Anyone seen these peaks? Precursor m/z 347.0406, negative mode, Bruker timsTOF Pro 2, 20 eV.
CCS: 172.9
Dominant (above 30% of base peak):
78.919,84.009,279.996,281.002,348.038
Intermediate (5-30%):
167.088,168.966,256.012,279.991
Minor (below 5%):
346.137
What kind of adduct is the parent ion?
[M-H]-
Empirical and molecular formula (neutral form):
C16H17BrN2O2
Exercise: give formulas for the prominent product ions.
168.966 C7H6Br-; 78.919 Br-
Tentative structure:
CC(Cc1ccccc1Br)NC(=O)c1conc1C1CC1
So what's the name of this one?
N-[1-(2-bromophenyl)propan-2-yl]-3-cyclopropyl-1,2-oxazole-4-carboxamide
